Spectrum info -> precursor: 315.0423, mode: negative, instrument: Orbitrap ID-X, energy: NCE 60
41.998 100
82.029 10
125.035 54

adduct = [M-H]-
candidate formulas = C13H11F3N2O2S (+0.8 ppm), C9H14ClF5O4 (-1.6 ppm), C9H13N6O3PS (-3.7 ppm), C10H13ClN6O2S (-4.3 ppm); 42 CHNOPSFCl formulas within 5 ppm
formula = C13H11F3N2O2S
fragments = 41.998 CNO-
name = 6-({[3-(trifluoromethyl)benzyl]sulfanyl}methyl)-2,4(1H,3H)-pyrimidinedione
smiles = O=c1cc(CSCc2cccc(C(F)(F)F)c2)[nH]c(=O)[nH]1
